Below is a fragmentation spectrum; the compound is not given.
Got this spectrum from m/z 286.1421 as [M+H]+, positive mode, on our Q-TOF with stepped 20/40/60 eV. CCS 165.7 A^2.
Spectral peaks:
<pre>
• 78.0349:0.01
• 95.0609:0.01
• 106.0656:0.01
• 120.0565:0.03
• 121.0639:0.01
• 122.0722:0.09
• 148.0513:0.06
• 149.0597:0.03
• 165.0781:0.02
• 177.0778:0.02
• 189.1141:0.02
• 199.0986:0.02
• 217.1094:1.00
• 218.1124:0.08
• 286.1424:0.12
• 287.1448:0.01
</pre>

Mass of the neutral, [M+H]+ basis: 286.1421 - 1.0073 = 285.1348 Da
Filtering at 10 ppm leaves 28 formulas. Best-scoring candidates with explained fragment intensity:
C10H16FN7O2 -0.4 ppm, 94%
C13H15N7O +3.6 ppm, 99%
C7H17F2N7O3 -4.5 ppm, 97%
C17H19NO3 -5.9 ppm, 93%
C12H19N3O5 +8.3 ppm, 95%
Since C13H15N7O explains more fragment intensity than any rival, it was chosen (+3.6 ppm, RDBE 10).
Main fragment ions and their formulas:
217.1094 C11H13N4O+, loss of C2H3N3
148.0513 C7H6N3O+, loss of C6H10N4
122.0722 C6H8N3+, loss of C7H8N4O
These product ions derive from O=c1cc(CN2CCCC2c2ncn[nH]2)[nH]c2ccnn12, molecular formula C13H15N7O.
